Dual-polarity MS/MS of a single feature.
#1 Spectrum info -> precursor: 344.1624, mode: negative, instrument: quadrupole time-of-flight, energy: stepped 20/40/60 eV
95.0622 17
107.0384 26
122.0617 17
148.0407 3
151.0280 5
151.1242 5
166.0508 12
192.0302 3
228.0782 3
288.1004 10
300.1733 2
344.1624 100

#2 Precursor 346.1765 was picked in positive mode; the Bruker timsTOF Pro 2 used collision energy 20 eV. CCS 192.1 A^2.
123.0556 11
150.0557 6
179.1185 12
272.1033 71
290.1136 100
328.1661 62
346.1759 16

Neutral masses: 345.1697 from 344.1624 as [M-H]-, 345.1692 from 346.1765 as [M+H]+.
{"formula": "C18H23N3O4", "fragments": "from the [M+H]+ precursor, 328.1661 C18H22N3O3+, 290.1136 C14H16N3O4+, 272.1033 C14H14N3O3+, 179.1185 C10H15N2O+, 123.0556 C6H7N2O+", "smiles": "c1(NC(=O)c2cnn(C(C)(C)C)c2CC)ccc(C(=O)O)c(OC)c1"}
